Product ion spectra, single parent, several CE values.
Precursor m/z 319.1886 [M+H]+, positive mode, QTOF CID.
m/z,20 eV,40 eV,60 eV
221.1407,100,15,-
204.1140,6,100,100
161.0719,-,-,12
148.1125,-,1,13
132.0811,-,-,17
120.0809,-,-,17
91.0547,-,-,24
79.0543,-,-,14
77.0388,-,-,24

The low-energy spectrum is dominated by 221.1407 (C11H17N4O+), the high-energy spectrum by 204.1140 (C11H14N3O+).
FRAGMENTS: 221.1407 C11H17N4O+; 204.1140 C11H14N3O+; 161.0719 C9H9N2O+; 120.0809 C8H10N+; 91.0547 C7H7+; 79.0543 C6H7+
FORMULA: C15H22N6O2
SMILES: N1(C(C)c2nnc(CC)o2)CCCC(c2cc(C(N)=O)[nH]n2)C1
